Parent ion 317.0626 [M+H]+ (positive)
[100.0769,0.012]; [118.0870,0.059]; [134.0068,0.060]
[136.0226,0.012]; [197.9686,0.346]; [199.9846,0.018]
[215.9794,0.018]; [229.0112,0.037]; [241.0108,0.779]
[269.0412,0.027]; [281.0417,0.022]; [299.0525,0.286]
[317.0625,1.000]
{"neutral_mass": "316.0551", "formula": "C12H16N2O4S2", "name": "2-({N-methylthieno[3,2-b]pyridine-6-sulfonamido}methyl)propane-1,3-diol", "smiles": "CN(CC(CO)CO)S(=O)(=O)c1cnc2ccsc2c1", "instrument": "Bruker timsTOF Pro 2", "collision_energy": "20 eV", "ccs": "167.3"}
